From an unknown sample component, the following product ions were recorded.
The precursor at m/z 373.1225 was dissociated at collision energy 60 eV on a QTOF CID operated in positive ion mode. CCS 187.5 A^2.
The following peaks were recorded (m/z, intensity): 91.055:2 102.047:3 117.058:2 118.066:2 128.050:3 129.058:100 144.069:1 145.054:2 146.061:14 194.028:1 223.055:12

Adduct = [M+H]+
Neutral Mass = 372.1144
Precursor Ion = C19H21N2O4S+
Fragments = 146.061 C9H8NO+, 129.058 C9H7N+, 128.050 C9H6N+, 102.047 C8H6+
Formula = C19H20N2O4S
Rdbe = 11
Groups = alcohol; methoxy; sulfonamide; benzene ring; pyridine
Smiles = COc1ccc(C(CO)N(C)S(=O)(=O)c2cccc3cnccc23)cc1
